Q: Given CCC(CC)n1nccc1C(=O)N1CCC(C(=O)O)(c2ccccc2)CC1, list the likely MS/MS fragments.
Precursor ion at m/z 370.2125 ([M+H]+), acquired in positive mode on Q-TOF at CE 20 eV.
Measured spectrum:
• (124.051,0.08)
• (143.087,0.03)
• (254.129,0.27)
• (300.135,1.00)
• (370.213,0.17)
CCS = 192.0
